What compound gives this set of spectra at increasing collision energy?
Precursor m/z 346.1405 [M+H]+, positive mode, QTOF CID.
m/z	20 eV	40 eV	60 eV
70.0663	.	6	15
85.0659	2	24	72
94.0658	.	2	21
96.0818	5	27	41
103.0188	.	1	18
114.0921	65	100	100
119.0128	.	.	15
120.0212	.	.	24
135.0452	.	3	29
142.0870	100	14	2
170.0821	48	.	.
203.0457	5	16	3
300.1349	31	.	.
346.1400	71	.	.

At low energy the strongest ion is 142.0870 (C7H12NO2+), but at high energy 114.0921 (C6H12NO+) outgrows it.
{"fragments": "300.1349 C16H18N3O3+; 203.0457 C10H7N2O3+; 142.0870 C7H12NO2+; 135.0452 C8H7O2+; 120.0212 C5H2N3O+; 119.0128 C7H3O2+; 114.0921 C6H12NO+; 103.0188 C7H3O+", "formula": "C17H19N3O5", "smiles": "COC(=O)c1ccc(-c2noc(CN3CCCCC(O)C3=O)n2)cc1", "name": "methyl 4-{5-[(3-hydroxy-2-oxoazepan-1-yl)methyl]-1,2,4-oxadiazol-3-yl}benzoate"}
